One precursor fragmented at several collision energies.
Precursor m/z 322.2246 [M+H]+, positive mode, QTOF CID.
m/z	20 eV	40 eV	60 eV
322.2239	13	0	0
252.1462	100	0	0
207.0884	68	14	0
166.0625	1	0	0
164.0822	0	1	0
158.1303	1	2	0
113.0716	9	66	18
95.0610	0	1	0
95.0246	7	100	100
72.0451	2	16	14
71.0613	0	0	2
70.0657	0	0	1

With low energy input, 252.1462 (C11H18N5O2+) is the prominent product ion; with high energy input, 95.0246 (C4H3N2O+) is.
Q: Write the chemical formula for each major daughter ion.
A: 252.1462 C11H18N5O2+, 207.0884 C9H11N4O2+, 113.0716 C5H9N2O+, 95.0246 C4H3N2O+, 72.0451 C3H6NO+
Q: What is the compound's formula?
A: C16H27N5O2
Q: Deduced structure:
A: C(=O)(N(C)C)N1CCN(C(=O)c2ccnn2C(CC)CC)CC1
Q: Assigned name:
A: N,N-dimethyl-4-[1-(pentan-3-yl)-1H-pyrazole-5-carbonyl]piperazine-1-carboxamide
